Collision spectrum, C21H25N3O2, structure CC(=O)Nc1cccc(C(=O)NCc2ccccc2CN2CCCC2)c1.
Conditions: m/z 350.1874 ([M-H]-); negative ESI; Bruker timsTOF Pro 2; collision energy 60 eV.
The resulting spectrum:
133.0526=100 (C8H7NO-)
90.0357=53 (C6H4N-)
92.0502=34 (C6H6N-)
134.0609=19 (C8H8NO-)
135.0554=10 (C7H7N2O-)
118.0308=9 (C7H4NO-)
177.0677=8 (C9H9N2O2-)
